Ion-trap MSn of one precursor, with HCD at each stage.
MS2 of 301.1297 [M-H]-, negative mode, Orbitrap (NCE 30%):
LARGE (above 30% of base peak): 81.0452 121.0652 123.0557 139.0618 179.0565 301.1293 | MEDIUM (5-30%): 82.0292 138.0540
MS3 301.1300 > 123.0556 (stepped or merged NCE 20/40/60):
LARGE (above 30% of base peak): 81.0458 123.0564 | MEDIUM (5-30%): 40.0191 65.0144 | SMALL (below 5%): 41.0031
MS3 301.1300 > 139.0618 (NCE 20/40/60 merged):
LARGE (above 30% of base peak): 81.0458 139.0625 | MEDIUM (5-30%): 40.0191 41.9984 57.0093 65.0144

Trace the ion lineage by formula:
C15H17N4O3- -(C10H10O2)-> C5H7N4O-
{"formula": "C15H18N4O3", "smiles": "[nH]1nc(C(=O)NNC(=O)COc2ccc(CC)cc2)cc1C", "name": "N'-[(4-ethylphenoxy)acetyl]-3-methyl-1H-pyrazole-5-carbohydrazide"}
